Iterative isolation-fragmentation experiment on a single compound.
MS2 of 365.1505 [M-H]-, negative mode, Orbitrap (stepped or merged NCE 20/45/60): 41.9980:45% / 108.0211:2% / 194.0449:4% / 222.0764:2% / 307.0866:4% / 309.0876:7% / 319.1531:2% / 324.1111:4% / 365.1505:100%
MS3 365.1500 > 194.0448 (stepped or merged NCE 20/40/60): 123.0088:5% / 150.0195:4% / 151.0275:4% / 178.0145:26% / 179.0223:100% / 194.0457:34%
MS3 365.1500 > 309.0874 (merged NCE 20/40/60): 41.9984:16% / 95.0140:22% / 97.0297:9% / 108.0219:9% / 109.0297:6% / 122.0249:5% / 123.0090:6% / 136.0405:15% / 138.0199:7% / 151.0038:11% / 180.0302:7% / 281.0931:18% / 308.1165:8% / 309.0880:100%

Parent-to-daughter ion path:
C21H21N2O4- -(C12H13N)-> C9H8NO4-
C21H21N2O4- -(C4H8)-> C17H13N2O4-
1. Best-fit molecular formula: C21H22N2O4
2. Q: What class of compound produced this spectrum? Organoheterocyclic compounds > Indoles and derivatives
3. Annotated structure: C1CCOc2cc(C(=O)NCCc3c[nH]c4ccccc34)c(OC)cc2O1
4. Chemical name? N-[2-(1H-indol-3-yl)ethyl]-8-methoxy-3,4-dihydro-2H-1,5-benzodioxepine-7-carboxamide
